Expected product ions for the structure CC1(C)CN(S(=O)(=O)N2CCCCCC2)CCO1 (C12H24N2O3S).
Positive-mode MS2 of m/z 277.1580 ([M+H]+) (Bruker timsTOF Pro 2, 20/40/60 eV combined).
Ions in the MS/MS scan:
**high [>30%]** 277.159 [C12H25N2O3S+],98.097 [C6H12N+],84.081 [C5H10N+],115.100 [C6H13NO+],114.092 [C6H12NO+]
**mid [5-30%]** 205.101 [C8H17N2O2S+],162.059 [C6H12NO2S+],100.112 [C6H14N+],178.054 [C6H12NO3S+],126.128,140.144,213.197,96.081 [C6H10N+]
**low [<5%]** 70.066 [C4H8N+],94.066 [C6H8N+],146.064 [C6H12NOS+]
